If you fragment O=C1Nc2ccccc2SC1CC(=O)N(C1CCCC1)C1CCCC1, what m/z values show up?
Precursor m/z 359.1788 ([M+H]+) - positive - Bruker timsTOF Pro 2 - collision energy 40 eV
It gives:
86.0967 = 4 = C5H12N+;
136.0225 = 17 = C7H6NS+;
150.0378 = 3 = C8H8NS+;
154.1602 = 8 = C10H20N+;
164.0175 = 100 = C8H6NOS+;
166.0144 = 6;
178.0328 = 7 = C9H8NOS+;
188.0173 = 11 = C10H6NOS+;
206.0279 = 20 = C10H8NO2S+
